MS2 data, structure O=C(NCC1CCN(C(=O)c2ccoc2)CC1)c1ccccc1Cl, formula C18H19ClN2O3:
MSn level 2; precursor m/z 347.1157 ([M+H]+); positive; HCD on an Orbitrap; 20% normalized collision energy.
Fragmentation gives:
95.013 13
98.096 39
138.994 40
192.102 11
279.090 3
347.115 100
